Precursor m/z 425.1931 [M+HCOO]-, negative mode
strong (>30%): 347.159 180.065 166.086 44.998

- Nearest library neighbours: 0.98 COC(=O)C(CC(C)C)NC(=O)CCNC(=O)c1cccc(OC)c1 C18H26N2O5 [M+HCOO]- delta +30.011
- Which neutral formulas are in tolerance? C19H28N2O6 (+0.4 ppm), C15H25ClN10 (-0.8 ppm), C13H29FN8S2 (+2.2 ppm), C14H29ClN6O4 (+2.7 ppm), C12H25FN8O5 (+4.5 ppm); 32 CHNOPSFCl formulas within 5 ppm
- Which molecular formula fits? C19H28N2O6
- Rings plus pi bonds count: 7
- Annotated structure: COC(=O)C(CC(C)C)NC(=O)CCNC(=O)c1ccc(OC)c(OC)c1
- Identity: methyl N-)(3,4-dimethoxyphenyl)carbonyl(-beta-alanylleucinate
- Instrument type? Orbitrap ID-X
- Collision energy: NCE 20
